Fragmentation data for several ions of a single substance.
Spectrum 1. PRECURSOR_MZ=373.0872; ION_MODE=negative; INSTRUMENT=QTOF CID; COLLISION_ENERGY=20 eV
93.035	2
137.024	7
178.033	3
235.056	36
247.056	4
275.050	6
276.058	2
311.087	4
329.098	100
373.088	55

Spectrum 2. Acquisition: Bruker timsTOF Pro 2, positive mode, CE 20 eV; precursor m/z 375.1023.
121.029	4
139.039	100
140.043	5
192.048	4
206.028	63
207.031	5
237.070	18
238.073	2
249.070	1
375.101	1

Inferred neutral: 374.0945 from 373.0872 as [M-H]-, 374.0950 from 375.1023 as [M+H]+
1. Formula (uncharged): C18H18N2O5S
2. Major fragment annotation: from the [M-H]- precursor, 329.098 C17H17N2O3S-; 275.050 C13H11N2O3S-; 247.056 C12H11N2O2S-; 235.056 C11H11N2O2S-; 137.024 C7H5O3-
3. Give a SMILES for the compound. Cc1oc(CN(C)C(=O)c2ccc3c(c2)NC(=O)C(C)S3)cc1C(=O)O
